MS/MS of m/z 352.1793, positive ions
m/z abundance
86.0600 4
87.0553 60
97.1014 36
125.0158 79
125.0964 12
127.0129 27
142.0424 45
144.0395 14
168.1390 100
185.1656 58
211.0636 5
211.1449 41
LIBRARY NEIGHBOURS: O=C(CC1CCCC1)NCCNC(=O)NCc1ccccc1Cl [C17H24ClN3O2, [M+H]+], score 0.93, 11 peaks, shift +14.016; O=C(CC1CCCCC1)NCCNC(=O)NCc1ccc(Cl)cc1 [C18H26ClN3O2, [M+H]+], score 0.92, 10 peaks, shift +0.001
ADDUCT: [M+H]+
FORMULA: C18H26ClN3O2
FRAGMENTS: 168.1390 C10H18NO+, 125.0158 C7H6Cl+, 87.0553 C3H7N2O+
SMILES: O=C(CC1CCCCC1)NCCNC(=O)NCc1ccccc1Cl
INSTRUMENT: Bruker timsTOF Pro 2
COLLISION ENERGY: stepped 20/40/60 eV
CCS: 191.9
